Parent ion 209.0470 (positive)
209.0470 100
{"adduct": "[M+H]+", "formula": "C8H5FN4O2", "instrument": "Orbitrap ID-X", "collision_energy": "NCE 20"}
